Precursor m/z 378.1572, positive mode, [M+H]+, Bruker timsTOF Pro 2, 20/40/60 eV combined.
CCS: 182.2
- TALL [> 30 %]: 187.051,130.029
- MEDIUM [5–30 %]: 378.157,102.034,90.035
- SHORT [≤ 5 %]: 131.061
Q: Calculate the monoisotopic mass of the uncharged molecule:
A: 377.1488
Q: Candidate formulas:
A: C16H27NO7S (-2.4 ppm), C20H19N5O3 (+3.0 ppm), C10H25FN5O7P (+6.3 ppm), C13H24FN7OS2 (+8.3 ppm); 92 CHNOPSFCl formulas within 10 ppm
Q: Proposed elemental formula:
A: C20H19N5O3
Q: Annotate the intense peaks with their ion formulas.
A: 187.051 C10H7N2O2+, 131.061 C8H7N2+, 130.029 C8H4NO+, 102.034 C7H4N+, 90.035 C6H4N+
Q: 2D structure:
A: c1cccc(C(=O)N2CCN(C(=O)c3ccccc3-c3nc(C)no3)CC2)n1
